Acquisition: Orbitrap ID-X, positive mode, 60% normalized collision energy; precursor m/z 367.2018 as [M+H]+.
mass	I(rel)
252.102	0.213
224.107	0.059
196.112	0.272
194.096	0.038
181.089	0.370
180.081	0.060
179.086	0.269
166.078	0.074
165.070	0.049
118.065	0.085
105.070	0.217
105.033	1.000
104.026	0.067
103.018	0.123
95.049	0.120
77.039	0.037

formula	C22H26N2O3
rdbe	11
groups	amide, methoxy, benzene ring, pyrrolidine
smiles	c1cc(C(=O)N2CCC(COC)C2)ccc1C(=O)NCc1cccc(C)c1
